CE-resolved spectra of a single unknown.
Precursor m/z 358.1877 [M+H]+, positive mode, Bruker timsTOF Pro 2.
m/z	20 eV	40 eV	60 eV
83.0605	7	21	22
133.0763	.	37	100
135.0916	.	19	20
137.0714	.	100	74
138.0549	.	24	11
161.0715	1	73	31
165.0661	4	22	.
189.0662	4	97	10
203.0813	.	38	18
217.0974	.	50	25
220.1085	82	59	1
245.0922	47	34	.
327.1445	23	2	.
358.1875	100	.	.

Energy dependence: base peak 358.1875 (C18H24N5O3+) at low CE -> 133.0763 (C8H9N2+) at high CE.
Fragments: 327.1445 C17H19N4O3+; 245.0922 C13H13N2O3+; 220.1085 C11H14N3O2+; 217.0974 C12H13N2O2+; 203.0813 C11H11N2O2+; 189.0662 C10H9N2O2+; 165.0661 C8H9N2O2+; 161.0715 C9H9N2O+
Formula: C18H23N5O3
Smiles: COc1ccc(N(C)C(=O)C2CCC(=O)N(C)C2c2nccn2C)cn1
